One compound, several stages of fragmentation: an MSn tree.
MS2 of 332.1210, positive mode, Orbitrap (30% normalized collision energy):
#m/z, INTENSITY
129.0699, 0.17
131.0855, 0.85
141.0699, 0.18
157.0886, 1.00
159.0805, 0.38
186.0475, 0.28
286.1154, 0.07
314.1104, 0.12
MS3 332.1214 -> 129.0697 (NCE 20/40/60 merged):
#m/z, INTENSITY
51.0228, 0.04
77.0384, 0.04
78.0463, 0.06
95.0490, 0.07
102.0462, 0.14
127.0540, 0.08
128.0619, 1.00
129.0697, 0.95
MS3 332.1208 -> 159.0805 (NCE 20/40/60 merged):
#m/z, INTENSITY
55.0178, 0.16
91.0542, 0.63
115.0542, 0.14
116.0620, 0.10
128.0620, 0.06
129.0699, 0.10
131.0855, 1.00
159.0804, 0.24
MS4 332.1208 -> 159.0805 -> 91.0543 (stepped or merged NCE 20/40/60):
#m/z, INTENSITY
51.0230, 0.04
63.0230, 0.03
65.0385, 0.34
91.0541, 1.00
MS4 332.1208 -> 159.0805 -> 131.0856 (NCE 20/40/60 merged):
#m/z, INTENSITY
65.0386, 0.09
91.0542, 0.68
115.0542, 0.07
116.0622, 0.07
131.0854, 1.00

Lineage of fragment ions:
C17H16F2N3O2+ -(C7H7F2N3O2)-> C10H9+
C17H16F2N3O2+ -(C6H5F2N3O)-> C11H11O+ -(C4H4O)-> C7H7+
C17H16F2N3O2+ -(C6H5F2N3O)-> C11H11O+ -(CO)-> C10H11+
{"adduct": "[M+H]+", "formula": "C17H15F2N3O2", "smiles": "O=C(c1cc(C(F)F)ncn1)N1CCC2(C1)OCc1ccccc12"}
